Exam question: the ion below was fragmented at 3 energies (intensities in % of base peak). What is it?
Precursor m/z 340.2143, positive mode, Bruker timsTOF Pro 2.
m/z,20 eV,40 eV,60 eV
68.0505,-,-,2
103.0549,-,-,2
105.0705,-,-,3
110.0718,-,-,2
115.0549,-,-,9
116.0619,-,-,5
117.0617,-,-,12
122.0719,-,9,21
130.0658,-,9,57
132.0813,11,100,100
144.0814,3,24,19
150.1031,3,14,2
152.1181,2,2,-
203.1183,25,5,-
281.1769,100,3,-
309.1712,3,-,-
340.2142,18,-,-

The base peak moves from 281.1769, C17H21N4+, at the lowest energy to 132.0813, C9H10N+, at the highest.
PRECURSOR_TYPE: [M+H]+
Determine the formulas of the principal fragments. 281.1769 C17H21N4+; 203.1183 C12H15N2O+; 150.1031 C8H12N3+; 144.0814 C10H10N+; 132.0813 C9H10N+; 130.0658 C9H8N+; 122.0719 C6H8N3+
Write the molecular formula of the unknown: C19H25N5O
Putative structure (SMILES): CNC(=O)C1Cc2ccccc2CN1Cc1nnc(C2CCC2)n1C
